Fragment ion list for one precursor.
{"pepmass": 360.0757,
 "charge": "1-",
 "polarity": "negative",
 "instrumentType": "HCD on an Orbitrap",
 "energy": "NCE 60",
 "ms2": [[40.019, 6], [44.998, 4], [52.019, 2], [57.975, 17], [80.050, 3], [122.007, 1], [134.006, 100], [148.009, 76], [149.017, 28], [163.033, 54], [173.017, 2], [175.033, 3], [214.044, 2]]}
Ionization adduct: [M+HCOO]-. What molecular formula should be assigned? C14H13N5O2S. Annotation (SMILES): n1nc(C(=O)O)cn1C1CCN(c2nc3ccccc3s2)C1.
